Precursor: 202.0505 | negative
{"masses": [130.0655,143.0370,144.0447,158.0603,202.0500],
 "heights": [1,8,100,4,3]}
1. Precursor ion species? [M-H]-
2. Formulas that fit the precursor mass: C9H11F2NS (-1.2 ppm), C6H10ClN5O (+1.9 ppm), C11H9NO3 (-2.3 ppm), C6H9F4NO2 (+4.1 ppm); 5 CHNOPSFCl formulas within 5 ppm
3. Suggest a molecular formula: C11H9NO3
4. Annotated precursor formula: C11H8NO3-
5. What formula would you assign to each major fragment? 158.0603 C10H8NO-; 144.0447 C9H6NO-; 143.0370 C9H5NO-
6. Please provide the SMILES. COc1cc(C(=O)O)c2ccccc2n1
7. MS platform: Orbitrap ID-X
8. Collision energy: 20% (normalized)
